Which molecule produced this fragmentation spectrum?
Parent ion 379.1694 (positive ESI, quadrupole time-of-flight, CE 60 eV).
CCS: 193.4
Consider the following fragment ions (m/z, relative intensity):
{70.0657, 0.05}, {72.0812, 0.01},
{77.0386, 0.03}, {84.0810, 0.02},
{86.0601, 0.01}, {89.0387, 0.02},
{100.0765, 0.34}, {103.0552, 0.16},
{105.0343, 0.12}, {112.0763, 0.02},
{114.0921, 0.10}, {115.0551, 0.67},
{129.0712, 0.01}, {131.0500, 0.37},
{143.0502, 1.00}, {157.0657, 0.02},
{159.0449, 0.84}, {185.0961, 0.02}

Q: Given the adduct [M+H]+, what is the neutral mass? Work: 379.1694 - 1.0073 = 378.1621 Da.
formula_candidates=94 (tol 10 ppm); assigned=C19H26N2O4S; error=+2.1 ppm; rdbe=8
Candidate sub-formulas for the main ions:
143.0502 C10H7O+, loss of C9H20N2O3S
115.0551 C9H7+, loss of C10H20N2O4S
114.0921 C6H12NO+, loss of C13H15NO3S
100.0765 C5H10NO+, loss of C14H17NO3S; methylene-morpholinium
70.0657 C4H8N+, loss of C15H19NO4S
Assign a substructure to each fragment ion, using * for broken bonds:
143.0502 *Oc1ccc(*)c2ccccc12
114.0921 *CCN1CCOCC1
100.0765 *CN1CCOCC1
Compound: CCCOc1ccc(S(=O)(=O)NCCN2CCOCC2)c2ccccc12; Formula: C19H26N2O4S
